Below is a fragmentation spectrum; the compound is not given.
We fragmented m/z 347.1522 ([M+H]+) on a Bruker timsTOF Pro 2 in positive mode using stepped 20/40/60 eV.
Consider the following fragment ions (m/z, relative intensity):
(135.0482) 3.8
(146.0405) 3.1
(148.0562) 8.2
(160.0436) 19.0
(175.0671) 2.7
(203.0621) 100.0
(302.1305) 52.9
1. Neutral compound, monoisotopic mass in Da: 346.1441
2. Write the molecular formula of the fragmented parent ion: C17H20FN4O3+
3. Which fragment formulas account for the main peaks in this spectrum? 302.1305 C16H17FN3O2+; 203.0621 C11H8FN2O+; 160.0436 C9H5FN2+; 146.0405 C9H5FN+
4. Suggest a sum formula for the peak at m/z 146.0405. C9H5FN+
5. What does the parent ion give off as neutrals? CH3NO (formamide (or NH3 + CO)) to 302.1305
6. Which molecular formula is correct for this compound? C17H19FN4O3
7. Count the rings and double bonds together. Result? 10
8. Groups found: amide; methoxy; benzene ring; pyrrolidine; pyrazole; aryl fluoride
9. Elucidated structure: COC1CC(C(N)=O)N(C(=O)c2ccn(-c3ccc(F)cc3C)n2)C1
10. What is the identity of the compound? (2S,4S)-1-[1-(4-fluoro-2-methylphenyl)-1H-pyrazole-3-carbonyl]-4-methoxypyrrolidine-2-carboxamide
